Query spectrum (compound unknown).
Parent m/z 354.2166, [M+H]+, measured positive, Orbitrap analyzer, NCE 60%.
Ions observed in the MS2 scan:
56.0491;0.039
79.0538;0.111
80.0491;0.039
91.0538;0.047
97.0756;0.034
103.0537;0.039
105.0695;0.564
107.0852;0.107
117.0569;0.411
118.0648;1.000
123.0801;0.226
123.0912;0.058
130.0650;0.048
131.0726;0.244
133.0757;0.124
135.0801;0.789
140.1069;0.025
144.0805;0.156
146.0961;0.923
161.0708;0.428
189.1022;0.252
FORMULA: C21H27N3O2
SMILES: COc1ccc(C)cc1CN(C)C(=O)NCC1(c2ccccn2)CCC1
